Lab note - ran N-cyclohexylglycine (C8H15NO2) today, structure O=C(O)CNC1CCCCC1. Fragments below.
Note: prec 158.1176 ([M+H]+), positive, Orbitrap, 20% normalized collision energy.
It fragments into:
> 30 %: [76.039; 83.085; 158.118]
5–30 %: [55.054; 80.024]
